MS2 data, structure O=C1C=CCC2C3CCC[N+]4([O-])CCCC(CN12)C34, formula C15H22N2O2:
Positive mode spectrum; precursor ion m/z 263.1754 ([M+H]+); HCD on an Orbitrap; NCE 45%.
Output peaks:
96.0808	12
98.0964	17
110.0965	10
136.1122	33
137.1200	11
138.1278	21
150.1278	31
177.1389	14
203.1181	28
245.1652	100
246.1730	10
263.1757	73
